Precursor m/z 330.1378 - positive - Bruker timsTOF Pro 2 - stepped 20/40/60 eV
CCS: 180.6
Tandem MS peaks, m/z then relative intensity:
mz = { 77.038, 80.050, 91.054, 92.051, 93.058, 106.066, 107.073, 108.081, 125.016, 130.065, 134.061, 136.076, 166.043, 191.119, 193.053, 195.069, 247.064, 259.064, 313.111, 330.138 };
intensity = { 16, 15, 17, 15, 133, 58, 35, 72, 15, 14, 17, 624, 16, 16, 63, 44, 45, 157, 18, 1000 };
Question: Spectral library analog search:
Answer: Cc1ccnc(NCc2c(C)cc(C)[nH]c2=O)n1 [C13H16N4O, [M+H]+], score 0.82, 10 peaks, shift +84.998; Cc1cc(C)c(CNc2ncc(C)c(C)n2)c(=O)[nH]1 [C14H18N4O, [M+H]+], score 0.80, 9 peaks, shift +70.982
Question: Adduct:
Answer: [M+H]+
Question: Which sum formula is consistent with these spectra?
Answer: C18H20ClN3O
Question: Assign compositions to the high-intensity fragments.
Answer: 259.064 C14H12ClN2O+; 136.076 C8H10NO+; 93.058 C6H7N+
Question: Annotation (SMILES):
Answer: CCc1cncc(C(=O)N2CCNC(c3ccc(Cl)cc3)C2)c1
